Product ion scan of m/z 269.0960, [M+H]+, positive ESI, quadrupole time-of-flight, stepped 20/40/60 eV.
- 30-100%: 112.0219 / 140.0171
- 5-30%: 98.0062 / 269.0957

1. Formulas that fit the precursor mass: C12H16N2O3S (+2.1 ppm), C9H14F6O2 (-4.0 ppm), C13H9FN6 (+5.4 ppm), C8H16N2O8 (-7.2 ppm), C12H19ClF2S (+8.6 ppm); 28 CHNOPSFCl formulas within 10 ppm
2. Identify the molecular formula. C12H16N2O3S
3. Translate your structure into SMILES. c1cnc(CCC(=O)N2CCCC(C(=O)O)C2)s1
